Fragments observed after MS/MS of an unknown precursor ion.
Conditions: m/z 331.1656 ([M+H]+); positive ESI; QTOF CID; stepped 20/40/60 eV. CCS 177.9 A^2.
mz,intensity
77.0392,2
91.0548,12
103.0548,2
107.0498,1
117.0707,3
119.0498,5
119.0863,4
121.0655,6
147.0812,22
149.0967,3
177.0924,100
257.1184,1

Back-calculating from [M+H]+, 331.1656 - 1.0073 yields a neutral mass of 330.1583 Da.
Accurate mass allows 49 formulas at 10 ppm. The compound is C18H22N2O4 (+1.1 ppm, 9 rings plus double bonds).
Top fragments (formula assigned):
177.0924 C11H13O2+, loss of C7H10N2O2
149.0967 C10H13O+, loss of C8H10N2O3
147.0812 C10H11O+, loss of C8H12N2O3
121.0655 C8H9O+, loss of C10H14N2O3
119.0863 C9H11+, loss of C9H12N2O4
119.0498 C8H7O+, loss of C10H16N2O3
91.0548 C7H7+, loss of C11H16N2O4; benzyl/tropylium
These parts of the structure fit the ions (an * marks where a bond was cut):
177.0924 *Cc1cc2c(cc1OC)CC(C)O2
149.0967 *Cc1cc2c(cc1*)CC(C)O2
147.0812 *Cc1cc2c(cc1*)CC(C)O2
The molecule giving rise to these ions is COc1cc2c(cc1CN(CC(N)=O)Cc1ccco1)OC(C)C2 (C18H22N2O4).
